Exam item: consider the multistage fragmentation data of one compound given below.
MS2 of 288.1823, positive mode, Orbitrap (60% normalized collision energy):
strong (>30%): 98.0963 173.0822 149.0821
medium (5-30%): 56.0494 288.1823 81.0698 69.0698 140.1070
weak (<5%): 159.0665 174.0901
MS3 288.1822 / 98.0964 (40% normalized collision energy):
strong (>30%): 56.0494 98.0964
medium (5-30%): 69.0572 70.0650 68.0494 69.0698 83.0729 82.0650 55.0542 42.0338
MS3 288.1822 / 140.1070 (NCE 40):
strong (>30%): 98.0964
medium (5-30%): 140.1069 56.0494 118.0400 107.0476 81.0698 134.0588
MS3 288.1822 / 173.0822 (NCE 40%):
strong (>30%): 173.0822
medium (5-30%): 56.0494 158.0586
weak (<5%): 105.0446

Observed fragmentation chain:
C15H22N5O+, minus C9H10N4O gives C6H12N+
C15H22N5O+, minus C7H8N4 gives C8H14NO+
C15H22N5O+, minus C6H13NO gives C9H9N4+
Which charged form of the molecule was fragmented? [M+H]+. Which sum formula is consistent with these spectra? C15H21N5O. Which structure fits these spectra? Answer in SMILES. [nH]1ccc2c(N(C)C3CN(C(C)=O)CCC3C)ncnc12.
